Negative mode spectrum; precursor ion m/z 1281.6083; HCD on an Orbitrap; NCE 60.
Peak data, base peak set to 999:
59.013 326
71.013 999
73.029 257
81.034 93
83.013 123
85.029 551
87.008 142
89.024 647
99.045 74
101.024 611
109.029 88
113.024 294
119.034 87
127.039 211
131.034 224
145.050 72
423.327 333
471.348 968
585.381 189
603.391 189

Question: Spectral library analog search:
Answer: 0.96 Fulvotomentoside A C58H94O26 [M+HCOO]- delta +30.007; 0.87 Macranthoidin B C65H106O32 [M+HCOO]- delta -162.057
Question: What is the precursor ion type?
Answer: [M+HCOO]-
Question: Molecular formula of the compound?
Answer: C59H96O27
Question: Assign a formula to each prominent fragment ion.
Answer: 101.024 C4H5O3-; 89.024 C3H5O3-; 71.013 C3H3O2-
Question: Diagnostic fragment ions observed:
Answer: 113.024 = hexuronic-acid or hexose ring fragment, 59.013 = acetate or sugar cross-ring ion
Question: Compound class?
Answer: Lipids and lipid-like molecules > Prenol lipids
Question: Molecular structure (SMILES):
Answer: CC1OC(OC2C(OC3CCC4(C)C(CCC5(C)C4CC=C4C6CC(C)(C)CCC6(C(=O)OC6OC(COC7OC(CO)C(O)C(O)C7O)C(O)C(O)C6O)CCC45C)C3(C)CO)OCC(O)C2O)C(O)C(OC2OC(CO)C(O)C(O)C2O)C1O
Question: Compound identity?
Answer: Macranthoidin A
Question: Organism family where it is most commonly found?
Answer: Caprifoliaceae
